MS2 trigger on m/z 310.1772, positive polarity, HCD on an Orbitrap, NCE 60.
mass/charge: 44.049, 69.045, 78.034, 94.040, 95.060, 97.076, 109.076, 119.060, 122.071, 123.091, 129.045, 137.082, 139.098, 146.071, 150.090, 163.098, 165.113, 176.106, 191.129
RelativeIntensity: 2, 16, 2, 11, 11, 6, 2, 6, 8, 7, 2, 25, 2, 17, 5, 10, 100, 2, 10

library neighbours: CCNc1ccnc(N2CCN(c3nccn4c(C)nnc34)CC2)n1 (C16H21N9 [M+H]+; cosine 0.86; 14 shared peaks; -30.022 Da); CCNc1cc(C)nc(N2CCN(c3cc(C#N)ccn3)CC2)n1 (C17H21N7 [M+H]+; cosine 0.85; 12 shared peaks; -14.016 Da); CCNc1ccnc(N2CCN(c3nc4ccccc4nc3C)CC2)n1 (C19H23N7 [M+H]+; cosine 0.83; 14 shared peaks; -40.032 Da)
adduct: [M+H]+
neutral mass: 309.1702
formula: C16H19N7
fragments: 165.113 C8H13N4+, 163.098 C8H11N4+, 146.071 C8H8N3+, 137.082 C6H9N4+, 94.040 C4H4N3+
smiles: CCNc1ccnc(N2CCN(c3cccnc3C#N)CC2)n1
